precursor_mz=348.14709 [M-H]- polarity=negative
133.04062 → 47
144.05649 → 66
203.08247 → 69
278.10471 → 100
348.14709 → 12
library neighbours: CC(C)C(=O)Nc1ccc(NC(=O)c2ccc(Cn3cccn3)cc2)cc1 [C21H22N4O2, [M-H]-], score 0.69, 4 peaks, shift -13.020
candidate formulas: C10H21FN9O2P (+1.1 ppm), C19H19N5O2 (+1.4 ppm), C16H20FN5O3 (-1.9 ppm), C15H27NO6S (-4.4 ppm); 28 CHNOPSFCl formulas within 5 ppm
formula: C19H19N5O2
groups: amide; benzene ring
smiles: CC(C)C(=O)Nc1cccc(NC(=O)c2cccc(-c3ncn[nH]3)c2)c1
instrument: Orbitrap ID-X
collision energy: NCE 45
